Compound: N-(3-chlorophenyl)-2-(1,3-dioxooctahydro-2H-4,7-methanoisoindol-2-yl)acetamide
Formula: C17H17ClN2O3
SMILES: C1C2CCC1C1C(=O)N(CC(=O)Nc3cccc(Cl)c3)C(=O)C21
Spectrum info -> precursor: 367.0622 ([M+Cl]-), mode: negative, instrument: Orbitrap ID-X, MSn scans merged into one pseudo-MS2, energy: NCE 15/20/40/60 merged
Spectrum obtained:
367.0626 [13]
331.0853 [73] "C17H16ClN2O3-"
204.0663 [7] "C11H10NO3-"
178.0870 [14] "C10H12NO2-"
164.0715 [100] "C9H10NO2-"
148.0768 [5] "C9H10NO-"
126.0117 [10] "C6H5ClN-"
41.9984 [6] "CNO-"
